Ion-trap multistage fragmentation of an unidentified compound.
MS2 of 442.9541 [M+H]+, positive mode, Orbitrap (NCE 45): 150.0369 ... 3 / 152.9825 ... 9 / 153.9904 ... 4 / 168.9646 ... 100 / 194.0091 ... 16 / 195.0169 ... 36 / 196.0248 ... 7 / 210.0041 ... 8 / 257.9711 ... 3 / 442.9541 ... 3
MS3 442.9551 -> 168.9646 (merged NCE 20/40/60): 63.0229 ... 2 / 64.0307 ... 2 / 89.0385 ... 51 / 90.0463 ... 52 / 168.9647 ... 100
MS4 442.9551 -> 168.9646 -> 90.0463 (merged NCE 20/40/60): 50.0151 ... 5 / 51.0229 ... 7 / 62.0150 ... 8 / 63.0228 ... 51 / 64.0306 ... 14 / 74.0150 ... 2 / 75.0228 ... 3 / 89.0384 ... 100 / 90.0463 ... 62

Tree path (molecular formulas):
C16H16BrN2O2S3+ -(C9H10N2O2S3)-> C7H6Br+ -(Br)-> C7H6+
FORMULA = C16H15BrN2O2S3
SMILES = Cc1nc(-c2cc(S(=O)(=O)NCc3ccc(Br)cc3)c(C)s2)cs1
